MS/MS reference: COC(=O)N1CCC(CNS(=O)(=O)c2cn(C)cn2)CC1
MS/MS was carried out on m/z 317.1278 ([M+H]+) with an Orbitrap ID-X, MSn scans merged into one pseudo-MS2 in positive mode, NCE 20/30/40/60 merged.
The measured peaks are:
41.039 23 C3H5+
42.034 160 C2H4N+
54.034 52 C3H4N+
58.065 34 C3H8N+
79.054 45 C6H7+
81.045 98 C4H5N2+
81.070 39 C6H9+
82.065 35 C5H8N+
84.081 37 C5H10N+
96.081 32 C6H10N+
98.096 408 C6H12N+
101.017 31 C3H5N2S+
102.055 42 C4H8NO2+
145.007 55 C4H5N2O2S+
156.102 130 C8H14NO2+
162.033 26 C4H8N3O2S+
163.017 592
174.033 173 C5H8N3O2S+
285.102 999 C11H17N4O3S+
317.127 177 C12H21N4O4S+
